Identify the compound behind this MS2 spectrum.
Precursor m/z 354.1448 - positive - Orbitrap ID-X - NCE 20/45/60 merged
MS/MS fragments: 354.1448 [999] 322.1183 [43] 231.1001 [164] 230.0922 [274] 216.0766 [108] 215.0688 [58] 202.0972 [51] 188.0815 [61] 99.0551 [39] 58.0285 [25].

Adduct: [M+H]+
Formula: C19H19N3O4
Smiles: COc1cccc(Oc2c(C)nc(N)nc2-c2ccc(OC)cc2O)c1
